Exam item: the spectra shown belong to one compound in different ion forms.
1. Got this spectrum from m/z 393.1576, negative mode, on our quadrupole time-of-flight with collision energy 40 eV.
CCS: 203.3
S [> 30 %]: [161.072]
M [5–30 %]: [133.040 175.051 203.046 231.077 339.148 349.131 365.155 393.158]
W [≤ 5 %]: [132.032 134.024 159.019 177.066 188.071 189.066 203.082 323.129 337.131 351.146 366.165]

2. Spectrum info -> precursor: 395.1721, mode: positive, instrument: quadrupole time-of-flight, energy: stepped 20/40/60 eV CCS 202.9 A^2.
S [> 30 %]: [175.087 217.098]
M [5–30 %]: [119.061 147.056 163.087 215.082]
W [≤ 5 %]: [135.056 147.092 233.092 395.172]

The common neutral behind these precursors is 394.1649 from 393.1576 as [M-H]-; 394.1648 from 395.1721 as [M+H]+.
{"formula": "C21H22N4O4", "fragments": "from the [M+H]+ precursor, 217.098 C12H13N2O2+; 175.087 C10H11N2O+; 163.087 C9H11N2O+; 147.056 C8H7N2O+; 119.061 C7H7N2+", "smiles": "C1(C)Oc2ccc(NC(=O)CCn3c(=O)n(CC)c4ccccc43)cc2NC1=O"}
